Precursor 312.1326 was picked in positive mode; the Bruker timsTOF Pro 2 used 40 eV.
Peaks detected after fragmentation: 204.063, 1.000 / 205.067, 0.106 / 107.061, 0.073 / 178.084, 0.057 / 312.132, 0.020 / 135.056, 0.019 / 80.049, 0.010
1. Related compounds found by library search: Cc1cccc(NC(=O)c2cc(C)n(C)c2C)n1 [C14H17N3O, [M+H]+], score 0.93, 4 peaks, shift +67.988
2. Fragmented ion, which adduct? [M+H]+
3. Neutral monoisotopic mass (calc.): 311.1245
4. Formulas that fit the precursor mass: C15H16F3N3O (+2.5 ppm), C13H21F3NO2P (-2.8 ppm), C13H13N9O (+3.3 ppm), C10H17N9OS (-7.6 ppm); 36 CHNOPSFCl formulas within 10 ppm
5. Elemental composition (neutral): C15H16F3N3O
6. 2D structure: Cc1cc(C(=O)NCc2ccncc2)c(C)n1CC(F)(F)F
7. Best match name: 2,5-dimethyl-N-[(pyridin-4-yl)methyl]-1-(2,2,2-trifluoroethyl)-1H-pyrrole-3-carboxamide
